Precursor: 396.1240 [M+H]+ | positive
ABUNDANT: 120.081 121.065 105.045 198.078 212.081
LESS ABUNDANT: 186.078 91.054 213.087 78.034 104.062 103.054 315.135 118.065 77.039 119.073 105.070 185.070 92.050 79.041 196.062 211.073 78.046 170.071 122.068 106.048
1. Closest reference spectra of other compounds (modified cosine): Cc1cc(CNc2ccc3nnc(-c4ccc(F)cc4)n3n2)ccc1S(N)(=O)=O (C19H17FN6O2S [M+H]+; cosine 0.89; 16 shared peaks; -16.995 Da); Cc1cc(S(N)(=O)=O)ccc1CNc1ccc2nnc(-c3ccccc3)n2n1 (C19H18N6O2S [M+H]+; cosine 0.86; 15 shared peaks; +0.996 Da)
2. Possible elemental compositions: C18H17N7O2S (+0.7 ppm), C11H22N7O5PS (+6.7 ppm), C12H21F4N3O5S (+7.4 ppm), C22H19ClFN3O (-8.5 ppm); 149 CHNOPSFCl formulas within 10 ppm
3. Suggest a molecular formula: C18H17N7O2S
4. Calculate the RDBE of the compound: 14
5. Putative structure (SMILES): Cc1cc(CNc2ccc3nnc(-c4ccccn4)n3n2)ccc1S(N)(=O)=O
6. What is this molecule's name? 2-methyl-4-({[3-(pyridin-2-yl)-[1,2,4]triazolo[4,3-b]pyridazin-6-yl]amino}methyl)benzene-1-sulfonamide
7. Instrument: Bruker timsTOF Pro 2
8. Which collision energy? 60 eV
9. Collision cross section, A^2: 186.8
